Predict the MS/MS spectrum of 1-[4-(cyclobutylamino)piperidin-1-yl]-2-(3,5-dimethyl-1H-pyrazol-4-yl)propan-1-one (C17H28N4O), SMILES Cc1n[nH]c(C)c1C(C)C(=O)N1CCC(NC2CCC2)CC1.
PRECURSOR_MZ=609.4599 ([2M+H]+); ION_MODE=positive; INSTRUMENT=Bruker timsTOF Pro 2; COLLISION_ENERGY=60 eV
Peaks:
123.0920/0.47[C7H11N2+] 151.0851/0.45[C8H11N2O+] 155.1563/0.57 222.1584/1.00[C12H20N3O+] 251.1872/0.64[C13H23N4O+]
CCS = 247.4
